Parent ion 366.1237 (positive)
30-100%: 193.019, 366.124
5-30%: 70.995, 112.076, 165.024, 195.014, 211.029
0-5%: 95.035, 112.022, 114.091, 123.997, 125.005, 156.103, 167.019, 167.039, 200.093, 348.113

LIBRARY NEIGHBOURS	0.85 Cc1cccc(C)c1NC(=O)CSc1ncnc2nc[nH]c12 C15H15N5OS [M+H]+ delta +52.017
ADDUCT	[M+H]+
NEUTRAL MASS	365.1158
FORMULA	C15H19N5O4S
FRAGMENTS	193.019 C7H5N4OS+; 167.039 C6H7N4S+; 165.024 C6H5N4S+; 114.091 C6H12NO+; 112.076 C6H10NO+
SMILES	Cc1nc(-c2nnc[nH]2)sc1C(=O)N(CCC(=O)O)CC1CCCO1
INSTRUMENT	Bruker timsTOF Pro 2
COLLISION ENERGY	stepped 20/40/60 eV
CCS	185.3
